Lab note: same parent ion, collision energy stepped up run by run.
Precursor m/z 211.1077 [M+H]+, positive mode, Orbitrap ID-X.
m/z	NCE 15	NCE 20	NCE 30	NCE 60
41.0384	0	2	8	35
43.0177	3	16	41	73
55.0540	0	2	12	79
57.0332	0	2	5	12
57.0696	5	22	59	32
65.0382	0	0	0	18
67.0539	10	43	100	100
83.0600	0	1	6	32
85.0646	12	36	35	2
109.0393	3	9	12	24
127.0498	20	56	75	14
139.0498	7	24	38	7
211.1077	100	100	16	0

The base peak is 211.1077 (C10H15N2O3+) when the collision energy is low and 67.0539 (C5H7+) when it is high.
Formula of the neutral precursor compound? C10H14N2O3. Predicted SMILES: Cc1nn(C2CCOCC2)cc1C(=O)O.
